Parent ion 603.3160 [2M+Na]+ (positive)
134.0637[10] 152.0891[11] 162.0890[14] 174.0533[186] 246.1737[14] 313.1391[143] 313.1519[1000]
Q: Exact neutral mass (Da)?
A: 290.1630
Q: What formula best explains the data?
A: C16H22N2O3
Q: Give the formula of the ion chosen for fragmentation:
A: C32H44N4NaO6+
Q: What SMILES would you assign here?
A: CCc1ccnc(C(=O)NCC2(C(=O)O)CCCCC2)c1
Q: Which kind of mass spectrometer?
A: Bruker timsTOF Pro 2
Q: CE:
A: 60 eV
Q: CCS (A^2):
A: 247.2
